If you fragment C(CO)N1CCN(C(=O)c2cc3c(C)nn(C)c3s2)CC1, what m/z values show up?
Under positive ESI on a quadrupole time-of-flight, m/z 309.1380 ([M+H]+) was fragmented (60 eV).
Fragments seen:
66.035(0.03) (C4H4N+)
68.981(0.07)
110.007(1.00)
151.033(0.08) (C7H7N2S+)
179.028(0.56) (C8H7N2OS+)
Ion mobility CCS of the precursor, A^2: 180.0
